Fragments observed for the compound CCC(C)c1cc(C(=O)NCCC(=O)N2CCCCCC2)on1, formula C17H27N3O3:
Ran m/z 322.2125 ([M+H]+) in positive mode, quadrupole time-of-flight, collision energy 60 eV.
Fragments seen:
intense [> 30 %]: [100.113 [C6H14N+], 152.071 [C8H10NO2+], 154.123 [C9H16NO+]]
moderate [5–30 %]: [68.013 [C3H2NO+], 83.087 [C6H11+], 98.097 [C6H12N+], 113.035 [C4H5N2O2+], 126.092 [C7H12NO+]]
